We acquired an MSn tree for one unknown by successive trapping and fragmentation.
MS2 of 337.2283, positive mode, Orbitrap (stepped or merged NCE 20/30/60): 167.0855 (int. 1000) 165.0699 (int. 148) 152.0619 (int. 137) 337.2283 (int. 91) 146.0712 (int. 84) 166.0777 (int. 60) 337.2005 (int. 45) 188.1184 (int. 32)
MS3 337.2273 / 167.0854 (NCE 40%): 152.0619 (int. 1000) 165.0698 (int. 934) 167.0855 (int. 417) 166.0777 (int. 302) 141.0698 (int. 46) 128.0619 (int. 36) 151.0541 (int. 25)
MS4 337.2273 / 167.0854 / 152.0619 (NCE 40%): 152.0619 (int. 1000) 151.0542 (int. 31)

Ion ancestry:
C22H29N2O+, minus C9H18N2O gives C13H11+, minus CH3 gives C12H8+
{"adduct": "[M+H]+", "formula": "C22H28N2O", "smiles": "CC(C)(C)NC(=O)C1CCN(C(c2ccccc2)c2ccccc2)C1", "name": "N-tert-butyl-1-(diphenylmethyl)pyrrolidine-3-carboxamide"}
